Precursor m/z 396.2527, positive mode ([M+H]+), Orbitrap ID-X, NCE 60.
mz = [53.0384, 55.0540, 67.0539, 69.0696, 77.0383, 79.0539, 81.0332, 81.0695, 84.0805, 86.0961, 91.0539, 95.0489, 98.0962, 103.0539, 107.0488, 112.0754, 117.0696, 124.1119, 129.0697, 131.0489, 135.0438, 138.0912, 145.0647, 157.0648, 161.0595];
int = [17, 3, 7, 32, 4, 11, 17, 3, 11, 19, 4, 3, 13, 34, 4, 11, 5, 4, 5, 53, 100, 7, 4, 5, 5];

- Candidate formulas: C19H34N5O2P (+1.0 ppm), C25H33NO3 (-1.6 ppm), C18H30FN7O2 (+2.3 ppm), C18H33N7OS (-3.3 ppm), C20H36F3NOS (-3.9 ppm); 20 CHNOPSFCl formulas within 5 ppm
- From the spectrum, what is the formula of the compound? C25H33NO3
- Class-specific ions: 84.0805 = tetrahydropyridinium (piperidine type)
- Molecule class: Organoheterocyclic compounds > Benzodioxoles
- Compound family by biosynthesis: Alkaloids; Lysine alkaloids
- Substructures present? amide, benzene ring, piperidine
- What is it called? Piperchabamide c
- In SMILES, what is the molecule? O1COc2ccc(C=CCCCCCCC=CC=CC(=O)N3CCCCC3)cc21
- Known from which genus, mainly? Piper
